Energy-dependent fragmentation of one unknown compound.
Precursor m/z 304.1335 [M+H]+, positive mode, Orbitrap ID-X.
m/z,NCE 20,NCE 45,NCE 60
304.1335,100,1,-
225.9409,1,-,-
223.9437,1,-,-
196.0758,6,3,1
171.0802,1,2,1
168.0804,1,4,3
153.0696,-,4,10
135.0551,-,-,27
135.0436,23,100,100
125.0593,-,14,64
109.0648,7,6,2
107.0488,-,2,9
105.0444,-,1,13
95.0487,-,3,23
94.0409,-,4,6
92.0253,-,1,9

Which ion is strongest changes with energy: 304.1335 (C20H18NO2+) at the low end, 135.0436 (C8H7O2+) at the high end.
Fragments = 135.0436 C8H7O2+, 95.0487 C6H7O+
Formula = C20H17NO2
Smiles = COc1cccc(C(=O)Nc2cccc(-c3ccccc3)c2)c1
